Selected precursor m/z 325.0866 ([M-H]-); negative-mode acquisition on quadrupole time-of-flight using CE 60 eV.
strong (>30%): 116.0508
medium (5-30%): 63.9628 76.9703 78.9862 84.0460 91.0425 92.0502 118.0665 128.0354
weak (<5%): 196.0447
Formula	C14H18N2O5S
Smiles	CC(NC(=O)C1CC1C(=O)O)c1ccccc1NS(C)(=O)=O
